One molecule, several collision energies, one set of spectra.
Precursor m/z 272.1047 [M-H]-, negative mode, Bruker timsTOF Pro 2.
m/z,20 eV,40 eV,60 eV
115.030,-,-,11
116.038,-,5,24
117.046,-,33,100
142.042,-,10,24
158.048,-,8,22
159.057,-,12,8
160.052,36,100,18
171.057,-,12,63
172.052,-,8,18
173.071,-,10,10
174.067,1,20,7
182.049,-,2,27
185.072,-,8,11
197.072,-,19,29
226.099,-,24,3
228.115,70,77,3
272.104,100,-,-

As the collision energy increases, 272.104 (C14H14N3O3-) gives way to 117.046 (C7H5N2-) as the dominant ion.
Best-fit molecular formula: C14H15N3O3
Annotated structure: O=C(O)C1CCN(c2nc3ccccc3c(=O)[nH]2)CC1
